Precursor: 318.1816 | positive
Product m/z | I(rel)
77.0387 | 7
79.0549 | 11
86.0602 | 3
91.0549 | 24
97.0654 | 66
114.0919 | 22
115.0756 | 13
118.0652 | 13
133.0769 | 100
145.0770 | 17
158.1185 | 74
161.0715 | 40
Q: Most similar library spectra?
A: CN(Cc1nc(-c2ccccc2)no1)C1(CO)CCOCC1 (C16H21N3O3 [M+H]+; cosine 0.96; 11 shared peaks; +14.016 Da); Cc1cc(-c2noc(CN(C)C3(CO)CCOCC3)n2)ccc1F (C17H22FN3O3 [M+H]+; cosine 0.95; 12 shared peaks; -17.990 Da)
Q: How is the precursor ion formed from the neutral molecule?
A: [M+H]+
Q: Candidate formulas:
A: C17H23N3O3 (+1.2 ppm), C12H24ClN7O (+3.9 ppm), C12H23F4N3O2 (+5.3 ppm), C15H20FN7 (-6.6 ppm); 22 CHNOPSFCl formulas within 10 ppm
Q: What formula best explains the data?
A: C17H23N3O3
Q: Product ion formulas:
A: 161.0715 C9H9N2O+, 158.1185 C8H16NO2+, 145.0770 C9H9N2+, 133.0769 C8H9N2+, 115.0756 C6H11O2+, 114.0919 C6H12NO+, 97.0654 C6H9O+, 91.0549 C7H7+
Q: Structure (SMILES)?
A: Cc1cccc(-c2noc(CN(C)C3(CO)CCOCC3)n2)c1
Q: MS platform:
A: Bruker timsTOF Pro 2
Q: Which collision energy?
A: 40 eV
Q: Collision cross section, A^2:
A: 181.7
